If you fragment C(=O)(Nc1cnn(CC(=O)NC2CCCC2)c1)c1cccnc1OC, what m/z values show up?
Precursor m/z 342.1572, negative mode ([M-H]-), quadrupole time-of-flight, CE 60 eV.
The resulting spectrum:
78.0346 11
81.0328 4
82.0160 2
95.0238 7
107.0126 20
108.0209 100
110.0357 4
147.0183 5
215.0583 6
